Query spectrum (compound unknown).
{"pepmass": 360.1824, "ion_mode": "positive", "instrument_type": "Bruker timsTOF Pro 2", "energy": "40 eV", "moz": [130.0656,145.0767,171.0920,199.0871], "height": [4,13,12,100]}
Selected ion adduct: [M+H]+. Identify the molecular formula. C21H21N5O. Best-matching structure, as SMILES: Cc1cc(C)n(-c2ccc(C(=O)NCc3nc4ccccc4n3C)cc2)n1.
